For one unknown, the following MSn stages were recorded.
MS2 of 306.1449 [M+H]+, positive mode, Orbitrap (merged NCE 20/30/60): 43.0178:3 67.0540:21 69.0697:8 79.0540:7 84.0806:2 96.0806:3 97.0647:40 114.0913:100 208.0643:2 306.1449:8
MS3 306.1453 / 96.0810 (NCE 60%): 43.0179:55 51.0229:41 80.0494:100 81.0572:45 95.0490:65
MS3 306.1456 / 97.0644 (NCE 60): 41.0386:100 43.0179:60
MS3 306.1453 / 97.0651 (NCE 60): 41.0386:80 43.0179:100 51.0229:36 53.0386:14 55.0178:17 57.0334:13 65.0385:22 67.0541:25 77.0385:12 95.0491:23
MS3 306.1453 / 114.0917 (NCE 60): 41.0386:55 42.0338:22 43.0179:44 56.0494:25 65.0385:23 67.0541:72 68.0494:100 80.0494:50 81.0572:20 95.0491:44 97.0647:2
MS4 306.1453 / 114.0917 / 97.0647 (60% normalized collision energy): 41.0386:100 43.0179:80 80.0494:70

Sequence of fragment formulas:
C15H20N3O4+, minus C9H10N2O4 gives C6H10N+
C15H20N3O4+, minus C9H11N3O3 gives C6H9O+
C15H20N3O4+, minus C9H11N3O3 gives C6H9O+
C15H20N3O4+, minus C9H8N2O3 gives C6H12NO+, minus H3N gives C6H9O+
1. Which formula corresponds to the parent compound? C15H19N3O4
2. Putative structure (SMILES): O=C1COc2cc(NC(=O)C(N)C3CCOCC3)ccc2N1
